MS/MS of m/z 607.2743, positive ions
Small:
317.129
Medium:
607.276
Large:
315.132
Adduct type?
[2M+Na]+
Calc. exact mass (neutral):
292.1423
What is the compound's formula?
C15H20N2O4
Instrument:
Bruker timsTOF Pro 2
CE:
20 eV
Collision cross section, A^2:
254.9
